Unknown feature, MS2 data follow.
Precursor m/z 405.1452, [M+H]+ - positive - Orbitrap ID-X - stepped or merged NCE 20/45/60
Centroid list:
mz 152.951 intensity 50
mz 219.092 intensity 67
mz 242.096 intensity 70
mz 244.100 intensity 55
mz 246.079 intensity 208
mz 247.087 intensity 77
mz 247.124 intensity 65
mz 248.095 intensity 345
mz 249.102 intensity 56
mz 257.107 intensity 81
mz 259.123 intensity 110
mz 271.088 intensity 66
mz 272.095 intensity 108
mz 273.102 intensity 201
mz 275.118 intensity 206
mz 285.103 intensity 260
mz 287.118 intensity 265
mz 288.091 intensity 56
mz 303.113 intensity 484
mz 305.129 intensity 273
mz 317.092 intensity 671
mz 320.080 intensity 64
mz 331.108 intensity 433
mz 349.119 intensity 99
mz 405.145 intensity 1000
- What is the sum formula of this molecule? C23H20N2O5
- Ontology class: Alkaloids and derivatives > Camptothecins
- 2D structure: CCC(=O)OC1(CC)C(=O)OCc2c1cc1n(c2=O)Cc2cc3ccccc3nc2-1
- What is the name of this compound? Camptothecin-20-O-propionate
